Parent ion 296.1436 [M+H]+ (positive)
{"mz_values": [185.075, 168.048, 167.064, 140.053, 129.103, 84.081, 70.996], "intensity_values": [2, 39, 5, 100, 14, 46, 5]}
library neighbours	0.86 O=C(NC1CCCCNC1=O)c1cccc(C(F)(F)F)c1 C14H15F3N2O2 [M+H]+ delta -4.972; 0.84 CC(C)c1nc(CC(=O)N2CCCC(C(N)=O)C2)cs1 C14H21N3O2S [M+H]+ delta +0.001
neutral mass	295.1354
candidate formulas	C11H22FN3O3S (-0.9 ppm), C14H21N3O2S (+3.0 ppm), C11H25N3O2S2 (-8.5 ppm); 22 CHNOPSFCl formulas within 10 ppm
formula	C14H21N3O2S
fragments	168.048 C8H10NOS+, 167.064 C8H11N2S+, 140.053 C7H10NS+, 129.103 C6H13N2O+, 84.081 C5H10N+
smiles	CC(C)c1nc(CC(=O)NC2CCCCNC2=O)cs1
instrument	Bruker timsTOF Pro 2
collision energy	40 eV
ccs	167.2
